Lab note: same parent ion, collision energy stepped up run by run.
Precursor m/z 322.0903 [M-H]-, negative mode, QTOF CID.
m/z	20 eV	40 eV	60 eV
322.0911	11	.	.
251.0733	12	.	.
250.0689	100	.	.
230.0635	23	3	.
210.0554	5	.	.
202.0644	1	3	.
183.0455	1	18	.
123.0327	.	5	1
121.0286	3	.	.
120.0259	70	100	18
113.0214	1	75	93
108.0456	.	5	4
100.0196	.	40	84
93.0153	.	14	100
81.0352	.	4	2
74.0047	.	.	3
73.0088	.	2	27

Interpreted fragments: 250.0689 C13H10F2NO2-, 120.0259 C7H3FN-, 113.0214 C6H3F2-, 73.0088 C6H-
Formula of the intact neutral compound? C16H15F2NO4
Q: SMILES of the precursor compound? c1cc(C(=O)N(CCC(=O)O)Cc2cccc(F)c2F)c(C)o1
Any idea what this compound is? 3-{N-[(2,3-difluorophenyl)methyl]-1-(2-methylfuran-3-yl)formamido}propanoic acid
